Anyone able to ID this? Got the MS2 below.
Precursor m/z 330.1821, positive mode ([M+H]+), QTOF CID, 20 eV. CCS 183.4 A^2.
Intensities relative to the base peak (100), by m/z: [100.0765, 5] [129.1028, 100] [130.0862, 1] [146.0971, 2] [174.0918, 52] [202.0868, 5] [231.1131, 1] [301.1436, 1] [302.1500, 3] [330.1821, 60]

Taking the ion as [M+H]+, the neutral mass is 330.1821 - 1.0073 = 329.1748 Da.
We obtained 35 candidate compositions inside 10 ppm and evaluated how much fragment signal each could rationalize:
C11H23N9OS +0.6 ppm, 100%
C18H23N3O3 +2.7 ppm, 100%
C11H20FN9O2 +7.4 ppm, 100%
Tie-break: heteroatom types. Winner C18H23N3O3 (+2.7 ppm, RDBE 9); runner-up C11H23N9OS needs more element kinds.
My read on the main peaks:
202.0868 C12H12NO2+, loss of C6H12N2O
174.0918 C11H12NO+, loss of C7H12N2O2
129.1028 C6H13N2O+, loss of C12H11NO2
100.0765 C5H10NO+, loss of C13H14N2O2
Parts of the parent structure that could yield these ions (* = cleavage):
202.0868 *C(=O)Cc1c[nH]c2cccc(OCC)c12
174.0918 *Cc1c[nH]c2cccc(OCC)c12
129.1028 *N1CC(C(=O)NCC)C1
Answer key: 1-[2-(4-ethoxy-1H-indol-3-yl)acetyl]-N-ethylazetidine-3-carboxamide (C18H23N3O3); SMILES CCNC(=O)C1CN(C(=O)Cc2c[nH]c3cccc(OCC)c23)C1
